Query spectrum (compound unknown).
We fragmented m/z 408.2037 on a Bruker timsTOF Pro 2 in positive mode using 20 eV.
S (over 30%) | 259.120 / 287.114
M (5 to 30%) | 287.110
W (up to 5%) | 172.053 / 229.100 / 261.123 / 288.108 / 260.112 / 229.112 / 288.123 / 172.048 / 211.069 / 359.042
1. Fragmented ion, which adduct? [M+H]+
2. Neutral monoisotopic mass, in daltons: 407.1957
3. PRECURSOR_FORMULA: C22H26N5O3+
4. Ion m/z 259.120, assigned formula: C13H15N4O2+
5. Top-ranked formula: C22H25N5O3
6. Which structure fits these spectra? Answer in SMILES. COCCN(CC(=O)Nc1cccc(C)c1C)C(=O)c1cnn(-c2ccccc2)n1
